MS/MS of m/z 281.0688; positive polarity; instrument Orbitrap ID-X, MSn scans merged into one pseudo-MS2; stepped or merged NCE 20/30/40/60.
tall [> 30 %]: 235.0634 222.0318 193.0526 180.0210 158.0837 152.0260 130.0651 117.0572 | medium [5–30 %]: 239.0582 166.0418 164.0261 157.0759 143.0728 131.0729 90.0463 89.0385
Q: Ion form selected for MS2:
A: [M+H]+
Q: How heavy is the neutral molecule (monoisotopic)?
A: 280.0615
Q: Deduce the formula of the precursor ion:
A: C13H14ClN2O3+
Q: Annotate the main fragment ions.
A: 235.0634 C12H12ClN2O+, 222.0318 C11H9ClNO2+, 193.0526 C10H10ClN2+, 158.0837 C10H10N2+, 152.0260 C8H7ClN+, 131.0729 C9H9N+, 130.0651 C9H8N+, 117.0572 C8H7N+
Q: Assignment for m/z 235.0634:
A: C12H12ClN2O+
Q: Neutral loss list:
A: CH2O2 (formic acid (or H2O + CO)) to 235.0634
Q: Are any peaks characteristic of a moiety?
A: 130.0651 = indolylmethyl (quinolinium)
Q: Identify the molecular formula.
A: C13H13ClN2O3
Q: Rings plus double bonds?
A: 8
Q: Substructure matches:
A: carboxylic acid; amide; benzene ring; indole; aryl chloride
Q: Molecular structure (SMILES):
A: CC(=O)NC(Cc1c[nH]c2c(Cl)cccc12)C(=O)O
